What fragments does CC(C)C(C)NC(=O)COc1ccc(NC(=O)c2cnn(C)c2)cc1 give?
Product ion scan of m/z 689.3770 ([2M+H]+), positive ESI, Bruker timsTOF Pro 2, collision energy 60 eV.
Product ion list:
91.0533 5 C7H7+
109.0395 67 C5H5N2O+
202.0975 4 C11H12N3O+
217.0852 19
218.0927 4 C11H12N3O2+
230.0918 43 C12H12N3O2+
258.0909 6
275.1139 100 C13H15N4O3+
CCS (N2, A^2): 266.9
